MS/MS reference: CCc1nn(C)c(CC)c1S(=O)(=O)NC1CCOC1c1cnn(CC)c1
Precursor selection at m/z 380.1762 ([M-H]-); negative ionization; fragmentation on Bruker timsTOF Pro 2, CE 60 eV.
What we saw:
> 30 %	216.0809 [C8H14N3O2S-], 137.1096 [C8H13N2-]
5–30 %	201.0697 [C8H13N2O2S-], 95.0620 [C5H7N2-], 77.9652 [NO2S-], 121.0772 [C7H9N2-], 164.0402, 95.0652, 78.9737 [HNO2S-], 109.0784 [C6H9N2-], 201.0534, 201.0780
CCS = 189.0
